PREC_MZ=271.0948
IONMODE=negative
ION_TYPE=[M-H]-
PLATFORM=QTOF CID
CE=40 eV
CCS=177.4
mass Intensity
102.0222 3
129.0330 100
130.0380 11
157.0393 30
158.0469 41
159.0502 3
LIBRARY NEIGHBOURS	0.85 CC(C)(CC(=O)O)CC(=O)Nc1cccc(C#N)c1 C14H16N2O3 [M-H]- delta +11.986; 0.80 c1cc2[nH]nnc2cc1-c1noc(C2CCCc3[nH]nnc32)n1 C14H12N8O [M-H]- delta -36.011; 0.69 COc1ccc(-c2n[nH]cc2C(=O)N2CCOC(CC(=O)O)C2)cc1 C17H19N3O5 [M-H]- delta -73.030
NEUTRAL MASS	272.1022
CANDIDATE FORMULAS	C12H12N6O2 (-0.4 ppm), C9H21O7P (-1.5 ppm), C9H16ClF3N4 (+1.9 ppm), C9H13FN6O3 (-4.6 ppm), C20H13F (+7.2 ppm); 30 CHNOPSFCl formulas within 10 ppm
FORMULA	C12H12N6O2
FRAGMENTS	158.0469 C7H4N5-
SMILES	CC(C)(C(N)=O)c1nc(-c2ccc3[nH]nnc3c2)no1
NAME	2-[3-(1H-1,2,3-benzotriazol-5-yl)-1,2,4-oxadiazol-5-yl]-2-methylpropanamide
